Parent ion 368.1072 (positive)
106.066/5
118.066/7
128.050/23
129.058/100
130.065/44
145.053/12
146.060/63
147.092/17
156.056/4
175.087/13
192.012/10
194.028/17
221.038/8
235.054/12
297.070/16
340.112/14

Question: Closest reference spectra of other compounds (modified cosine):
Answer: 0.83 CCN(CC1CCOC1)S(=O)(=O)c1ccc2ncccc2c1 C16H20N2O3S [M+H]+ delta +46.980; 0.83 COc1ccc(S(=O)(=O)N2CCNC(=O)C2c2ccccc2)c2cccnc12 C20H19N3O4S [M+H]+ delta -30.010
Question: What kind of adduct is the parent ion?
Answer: [M+H]+
Question: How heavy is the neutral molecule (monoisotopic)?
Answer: 367.0991
Question: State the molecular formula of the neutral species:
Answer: C19H17N3O3S
Question: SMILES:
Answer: c1cc(S(=O)(=O)N2CCNC(=O)C2c2ccccc2)c2ccncc2c1
Question: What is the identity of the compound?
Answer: 4-(isoquinoline-5-sulfonyl)-3-phenylpiperazin-2-one
Question: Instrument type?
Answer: Bruker timsTOF Pro 2
Question: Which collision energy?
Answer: 40 eV
Question: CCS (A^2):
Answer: 182.7
